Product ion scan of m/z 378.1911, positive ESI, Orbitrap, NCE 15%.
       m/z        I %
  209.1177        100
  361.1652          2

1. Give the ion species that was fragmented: [M+NH4]+
2. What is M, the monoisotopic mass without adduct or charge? 360.1573
3. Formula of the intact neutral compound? C20H24O6
4. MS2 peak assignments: 209.1177 C12H17O3+
5. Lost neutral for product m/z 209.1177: C8H11NO3
6. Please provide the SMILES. COc1cc(C=O)ccc1OC(C)Cc1cc(OC)c(OC)c(OC)c1
